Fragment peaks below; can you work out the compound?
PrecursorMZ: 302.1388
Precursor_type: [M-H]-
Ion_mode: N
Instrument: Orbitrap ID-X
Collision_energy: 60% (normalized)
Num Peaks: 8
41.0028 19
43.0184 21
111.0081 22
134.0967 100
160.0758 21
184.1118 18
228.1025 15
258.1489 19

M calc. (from [M-H]-): 302.1388 + 1.0073 = 303.1461 Da
Within 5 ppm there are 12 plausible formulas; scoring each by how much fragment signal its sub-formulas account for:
C11H22N5O3P +0.2 ppm, 85%
C10H18FN7O3 +1.8 ppm, 86%
C15H23F2NOS -2.5 ppm, 78%
C17H21NO4 -3.2 ppm, 94%
Fragment-based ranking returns C17H21NO4; error = -3.2 ppm, RDBE = 8.
Annotated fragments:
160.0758 C10H10NO-, loss of C7H10O3
134.0967 C9H12N-, loss of C8H8O4
111.0081 C5H3O3-, loss of C12H17NO
43.0184 C2H3O-, loss of C15H17NO3
41.0028 C2HO-, loss of C15H19NO3
The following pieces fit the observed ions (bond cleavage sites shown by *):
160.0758 *C(=O)Nc1c(C)cccc1CC
134.0967 *Nc1c(C)cccc1CC
In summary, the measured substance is CCc1cccc(C)c1NC(=O)C1C2CCC(O2)C1C(=O)O, of composition C17H21NO4.
